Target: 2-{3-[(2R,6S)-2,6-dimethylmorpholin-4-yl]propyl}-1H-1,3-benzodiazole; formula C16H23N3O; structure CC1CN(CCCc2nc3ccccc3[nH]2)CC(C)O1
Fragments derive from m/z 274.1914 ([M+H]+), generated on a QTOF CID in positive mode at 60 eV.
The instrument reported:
92.0503 271 C6H6N+
104.0503 97
118.0529 114 C7H6N2+
119.0613 180 C7H7N2+
131.0610 594 C8H7N2+
157.0768 55 C10H9N2+
158.0847 74 C10H10N2+
159.0925 999 C10H11N2+
Ion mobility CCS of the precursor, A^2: 165.5
